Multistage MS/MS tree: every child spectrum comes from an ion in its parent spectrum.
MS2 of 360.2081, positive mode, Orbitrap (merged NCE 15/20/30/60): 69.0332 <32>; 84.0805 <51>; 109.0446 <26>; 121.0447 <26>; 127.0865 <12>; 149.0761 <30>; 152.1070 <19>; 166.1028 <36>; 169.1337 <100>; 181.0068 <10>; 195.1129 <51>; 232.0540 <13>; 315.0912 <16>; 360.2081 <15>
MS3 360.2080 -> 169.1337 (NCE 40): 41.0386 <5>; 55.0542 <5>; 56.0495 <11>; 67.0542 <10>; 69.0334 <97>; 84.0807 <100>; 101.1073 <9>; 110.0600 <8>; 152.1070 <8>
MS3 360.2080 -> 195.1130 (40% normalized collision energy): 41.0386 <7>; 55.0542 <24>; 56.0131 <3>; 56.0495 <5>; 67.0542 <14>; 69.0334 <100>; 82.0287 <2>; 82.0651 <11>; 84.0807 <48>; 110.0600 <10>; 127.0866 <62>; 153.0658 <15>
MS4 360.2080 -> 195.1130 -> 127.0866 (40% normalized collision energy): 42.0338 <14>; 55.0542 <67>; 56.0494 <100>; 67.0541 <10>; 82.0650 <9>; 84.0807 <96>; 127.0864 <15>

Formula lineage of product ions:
C20H27FN3O2+ -(C11H10FNO)-> C9H17N2O+
C20H27FN3O2+ -(C10H12FN)-> C10H15N2O2+ -(C4H4O)-> C6H11N2O+
{"adduct": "[M+H]+", "formula": "C20H26FN3O2", "smiles": "O=C(NCC1(c2ccc(F)cc2)CC1)NC1CCN(C(=O)C2CC2)CC1"}
